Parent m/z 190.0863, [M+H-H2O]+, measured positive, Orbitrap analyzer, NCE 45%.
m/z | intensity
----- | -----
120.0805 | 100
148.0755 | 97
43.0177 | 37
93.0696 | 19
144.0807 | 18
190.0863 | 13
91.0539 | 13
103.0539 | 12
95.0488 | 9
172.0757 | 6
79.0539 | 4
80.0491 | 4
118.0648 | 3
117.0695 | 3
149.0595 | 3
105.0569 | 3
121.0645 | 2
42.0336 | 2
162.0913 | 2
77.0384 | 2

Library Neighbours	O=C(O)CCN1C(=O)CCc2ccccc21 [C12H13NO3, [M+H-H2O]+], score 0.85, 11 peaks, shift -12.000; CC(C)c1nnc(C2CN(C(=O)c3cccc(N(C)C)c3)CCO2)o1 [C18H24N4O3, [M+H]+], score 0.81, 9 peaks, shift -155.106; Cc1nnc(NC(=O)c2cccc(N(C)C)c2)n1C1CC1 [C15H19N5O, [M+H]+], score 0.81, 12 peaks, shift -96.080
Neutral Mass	207.0895
Candidate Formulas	C11H13NO3 (+0.2 ppm), C9H15F2NS (+1.3 ppm), C6H14ClN5O (+4.3 ppm)
Formula	C11H13NO3
Fragments	148.0755 C9H10NO+; 120.0805 C8H10N+; 43.0177 C2H3O+
Smiles	CC(=O)Nc1c(C)cc(C)cc1C(=O)O
